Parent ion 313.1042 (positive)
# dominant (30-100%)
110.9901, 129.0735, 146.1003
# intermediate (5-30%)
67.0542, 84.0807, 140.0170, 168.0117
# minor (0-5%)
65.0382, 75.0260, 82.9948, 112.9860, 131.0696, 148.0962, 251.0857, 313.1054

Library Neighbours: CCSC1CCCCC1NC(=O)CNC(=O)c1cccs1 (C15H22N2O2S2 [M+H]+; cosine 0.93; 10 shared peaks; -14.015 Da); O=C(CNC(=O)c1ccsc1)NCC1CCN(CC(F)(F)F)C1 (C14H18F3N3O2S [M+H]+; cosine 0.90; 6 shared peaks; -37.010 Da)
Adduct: [M+H]+
Candidate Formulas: C14H20N2O2S2 (+1.0 ppm), C13H22ClFO3S (+2.2 ppm), C13H16F4O4 (-5.0 ppm), C8H16F4N2O6 (+7.9 ppm), C12H9FN10 (-8.5 ppm); 58 CHNOPSFCl formulas within 10 ppm
Formula: C14H20N2O2S2
Precursor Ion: C14H21N2O2S2+
Fragments: 168.0117 C7H6NO2S+; 146.1003 C7H16NS+; 140.0170 C6H6NOS+; 129.0735 C7H13S+; 110.9901 C5H3OS+; 84.0807 C5H10N+; 82.9948 C4H3S+; 67.0542 C5H7+
Smiles: CCSC1CCCC1NC(=O)CNC(=O)c1cccs1
Instrument: Bruker timsTOF Pro 2
Collision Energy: stepped 20/40/60 eV
Ccs: 176.1
